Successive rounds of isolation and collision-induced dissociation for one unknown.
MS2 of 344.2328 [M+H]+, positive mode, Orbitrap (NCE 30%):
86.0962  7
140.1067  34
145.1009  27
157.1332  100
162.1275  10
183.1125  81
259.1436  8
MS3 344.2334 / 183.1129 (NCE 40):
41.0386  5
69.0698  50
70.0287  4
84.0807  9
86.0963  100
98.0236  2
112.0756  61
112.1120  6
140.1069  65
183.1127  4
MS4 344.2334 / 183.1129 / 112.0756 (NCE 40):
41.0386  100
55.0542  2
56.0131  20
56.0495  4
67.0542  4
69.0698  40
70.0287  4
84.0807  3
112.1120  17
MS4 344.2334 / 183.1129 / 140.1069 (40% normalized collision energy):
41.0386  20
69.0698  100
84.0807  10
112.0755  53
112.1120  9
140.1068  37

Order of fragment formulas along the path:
C20H30N3O2+, minus C11H15N gives C9H15N2O2+, minus C3H5NO gives C6H10NO+
C20H30N3O2+, minus C11H15N gives C9H15N2O2+, minus CHNO gives C8H14NO+
FORMULA: C20H29N3O2
SMILES: O=C(NCCC(=O)N1CCCCC1)NCC1CCCc2ccccc21
